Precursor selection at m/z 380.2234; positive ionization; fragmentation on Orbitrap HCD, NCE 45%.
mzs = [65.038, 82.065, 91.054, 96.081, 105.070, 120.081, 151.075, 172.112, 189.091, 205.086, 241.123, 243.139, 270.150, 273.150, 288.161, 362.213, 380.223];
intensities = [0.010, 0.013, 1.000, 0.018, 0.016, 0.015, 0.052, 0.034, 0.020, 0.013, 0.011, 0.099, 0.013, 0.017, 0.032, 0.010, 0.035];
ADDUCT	[M+H]+
CANDIDATE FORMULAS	C21H30FNO4 (+0.6 ppm), C14H27F6N5 (-2.5 ppm), C16H34ClN5OS (-3.0 ppm), C24H29NO3 (+3.6 ppm), C19H35F2NS2 (-4.7 ppm); 20 CHNOPSFCl formulas within 5 ppm
FORMULA	C24H29NO3
FRAGMENTS	288.161 C17H22NO3+; 243.139 C16H19O2+; 172.112 C12H14N+; 151.075 C9H11O2+; 91.054 C7H7+
GROUPS	ketone, methoxy, tertiary amine, benzene ring, piperidine
SMILES	COc1cc2c(cc1OC)C(=O)C(CC1CCN(Cc3ccccc3)CC1)C2
NAME	donepezil
